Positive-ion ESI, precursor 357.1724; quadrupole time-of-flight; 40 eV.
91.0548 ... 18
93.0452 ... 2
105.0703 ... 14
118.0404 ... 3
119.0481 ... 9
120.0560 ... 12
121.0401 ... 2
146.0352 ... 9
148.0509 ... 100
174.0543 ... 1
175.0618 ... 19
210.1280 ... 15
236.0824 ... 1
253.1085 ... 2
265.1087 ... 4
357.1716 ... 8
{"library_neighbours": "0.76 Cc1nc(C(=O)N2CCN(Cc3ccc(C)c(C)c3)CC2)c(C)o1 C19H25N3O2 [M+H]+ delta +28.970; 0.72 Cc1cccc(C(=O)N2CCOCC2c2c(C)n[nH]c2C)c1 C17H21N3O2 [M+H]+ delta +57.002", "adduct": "[M+H]+", "candidate_formulas": "C19H29FOS2 (+2.1 ppm), C22H20N4O (+4.0 ppm), C16H27F3O3S (+5.1 ppm), C14H27F2N2O4P (-7.1 ppm); 58 CHNOPSFCl formulas within 10 ppm", "formula": "C22H20N4O", "fragments": "210.1280 C15H16N+; 175.0618 C8H7N4O+; 148.0509 C7H6N3O+; 105.0703 C8H9+; 91.0548 C7H7+", "smiles": "O=C(c1cnc2[nH]cnc2c1)N(CCc1ccccc1)Cc1ccccc1"}
